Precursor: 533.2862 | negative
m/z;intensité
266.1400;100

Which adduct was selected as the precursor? [2M-H]-. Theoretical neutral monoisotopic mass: 267.1471. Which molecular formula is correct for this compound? C14H21NO4. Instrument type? Bruker timsTOF Pro 2. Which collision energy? 20 eV. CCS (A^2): 225.5.
